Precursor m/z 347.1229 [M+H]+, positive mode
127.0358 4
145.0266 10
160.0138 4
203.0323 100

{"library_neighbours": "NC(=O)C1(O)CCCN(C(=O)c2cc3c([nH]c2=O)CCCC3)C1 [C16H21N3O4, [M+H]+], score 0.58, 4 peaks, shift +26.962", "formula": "C15H17F3N2O4", "precursor_ion": "C15H18F3N2O4+", "fragments": "203.0323 C9H6F3O2+; 160.0138 C7H3F3O+; 145.0266 C7H4F3+; 127.0358 C7H5F2+", "rdbe": "7", "smiles": "FC(F)(F)c1ccc(C(=O)N2CC(O)C(CC(N)=O)C2)c(OC)c1", "instrument": "Bruker timsTOF Pro 2", "collision_energy": "40 eV"}
